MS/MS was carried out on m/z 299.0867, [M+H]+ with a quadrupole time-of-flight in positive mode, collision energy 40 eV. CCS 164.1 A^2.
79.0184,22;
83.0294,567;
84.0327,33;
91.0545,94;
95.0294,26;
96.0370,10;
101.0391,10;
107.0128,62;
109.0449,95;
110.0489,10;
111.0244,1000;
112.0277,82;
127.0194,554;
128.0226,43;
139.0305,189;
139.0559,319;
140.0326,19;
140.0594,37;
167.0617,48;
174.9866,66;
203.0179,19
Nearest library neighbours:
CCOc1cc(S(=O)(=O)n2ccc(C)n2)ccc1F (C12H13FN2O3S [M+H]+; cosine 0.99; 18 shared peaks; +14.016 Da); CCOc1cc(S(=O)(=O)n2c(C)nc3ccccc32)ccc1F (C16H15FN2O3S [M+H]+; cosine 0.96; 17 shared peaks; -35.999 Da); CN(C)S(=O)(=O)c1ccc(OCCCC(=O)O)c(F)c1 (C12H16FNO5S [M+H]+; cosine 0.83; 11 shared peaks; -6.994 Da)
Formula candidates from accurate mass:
C13H15FN2O3S (+2.3 ppm), C9H15FN2O8 (-6.1 ppm), C16H14N2O2S (+6.1 ppm); 51 CHNOPSFCl formulas within 10 ppm
What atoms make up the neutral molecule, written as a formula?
C13H15FN2O3S
Enter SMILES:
CCOc1cc(S(=O)(=O)n2nc(C)cc2C)ccc1F
